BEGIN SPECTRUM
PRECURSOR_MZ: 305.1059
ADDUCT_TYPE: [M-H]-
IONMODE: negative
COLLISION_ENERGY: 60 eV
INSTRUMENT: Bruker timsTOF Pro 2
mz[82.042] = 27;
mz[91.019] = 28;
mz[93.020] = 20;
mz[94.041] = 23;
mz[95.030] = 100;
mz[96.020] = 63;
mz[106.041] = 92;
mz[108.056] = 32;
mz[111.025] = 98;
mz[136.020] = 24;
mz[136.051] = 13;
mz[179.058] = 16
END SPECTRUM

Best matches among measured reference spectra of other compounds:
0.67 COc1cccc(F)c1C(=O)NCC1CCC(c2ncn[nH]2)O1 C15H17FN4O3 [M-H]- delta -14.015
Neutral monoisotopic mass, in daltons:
306.1128
Candidate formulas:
C14H15FN4O3 (+1.2 ppm), C7H21ClFN6O2P (-1.4 ppm), C10H14N10S (+2.7 ppm), C10H21ClF2N2O4 (-8.5 ppm); 47 CHNOPSFCl formulas within 10 ppm
Formula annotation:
C14H15FN4O3
What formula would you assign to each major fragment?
111.025 C6H4FO-; 108.056 C5H6N3-; 106.041 C5H4N3-; 96.020 C3H2N3O-; 95.030 C6H4F-
Structure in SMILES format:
COc1ccc(F)cc1C(=O)NC1CCOC1c1ncn[nH]1
